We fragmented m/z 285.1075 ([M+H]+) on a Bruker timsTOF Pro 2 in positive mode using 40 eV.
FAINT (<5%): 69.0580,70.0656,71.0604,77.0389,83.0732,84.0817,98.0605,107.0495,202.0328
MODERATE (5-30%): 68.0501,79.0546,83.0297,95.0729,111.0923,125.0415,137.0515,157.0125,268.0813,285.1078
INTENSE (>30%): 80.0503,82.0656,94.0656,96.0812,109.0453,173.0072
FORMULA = C13H17FN2O2S
SMILES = c1ccc(F)c(S(=O)(=O)N2CCC3CNCC32)c1C
NAME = (3aS,6aS)-1-(2-fluoro-6-methylbenzenesulfonyl)-octahydropyrrolo[2,3-c]pyrrole
